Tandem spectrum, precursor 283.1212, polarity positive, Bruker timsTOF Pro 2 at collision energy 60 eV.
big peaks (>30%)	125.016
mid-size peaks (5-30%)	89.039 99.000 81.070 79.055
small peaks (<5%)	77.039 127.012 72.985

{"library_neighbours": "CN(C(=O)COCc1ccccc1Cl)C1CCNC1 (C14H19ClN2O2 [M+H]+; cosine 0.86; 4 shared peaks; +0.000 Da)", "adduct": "[M+H]+", "candidate_formulas": "C7H19ClN8S (-0.9 ppm), C14H19ClN2O2 (+1.5 ppm), C12H15F5N2 (-5.7 ppm); 27 CHNOPSFCl formulas within 10 ppm", "formula": "C14H19ClN2O2", "fragments": "125.016 C7H6Cl+, 89.039 C7H5+, 81.070 C6H9+, 79.055 C6H7+, 77.039 C6H5+", "groups": "urea; benzene ring; aryl chloride", "smiles": "Clc1cccc(CNC(=O)NCC2CCCOC2)c1", "name": "3-[(3-chlorophenyl)methyl]-1-[(oxan-3-yl)methyl]urea"}
